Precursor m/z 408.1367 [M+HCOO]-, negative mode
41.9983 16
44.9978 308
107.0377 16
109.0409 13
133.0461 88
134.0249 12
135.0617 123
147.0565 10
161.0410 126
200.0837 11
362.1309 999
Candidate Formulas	C12H20F2N7O2P (+0.2 ppm), C21H18FN3O2 (+0.5 ppm), C14H26N3O4PS (+0.9 ppm); 42 CHNOPSFCl formulas within 5 ppm
Formula	C21H18FN3O2
Fragments	362.1309 C21H17FN3O2-, 161.0410 C10H6FO-, 135.0617 C9H8F-, 133.0461 C9H6F-
Rdbe	14
Name	2-(4-fluorophenyl)-N-{4-[(4-methylpyrimidin-2-yl)oxy]phenyl}cyclopropane-1-carboxamide
Smiles	Cc1ccnc(Oc2ccc(NC(=O)C3CC3c3ccc(F)cc3)cc2)n1
Instrument	Orbitrap ID-X
Collision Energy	stepped or merged NCE 15/20/60
